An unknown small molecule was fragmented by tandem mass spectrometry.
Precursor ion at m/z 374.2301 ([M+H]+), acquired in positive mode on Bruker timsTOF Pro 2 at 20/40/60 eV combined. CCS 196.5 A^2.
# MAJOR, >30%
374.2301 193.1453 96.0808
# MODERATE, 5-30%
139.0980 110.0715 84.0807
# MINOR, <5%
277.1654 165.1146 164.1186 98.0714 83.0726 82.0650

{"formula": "C18H27N7O2", "smiles": "CCc1nc(CN2CCCC(n3ncc(N4CCOCC4)cc3=O)C2)n[nH]1", "name": "2-{1-[(5-ethyl-1H-1,2,4-triazol-3-yl)methyl]piperidin-3-yl}-5-(morpholin-4-yl)-2,3-dihydropyridazin-3-one"}
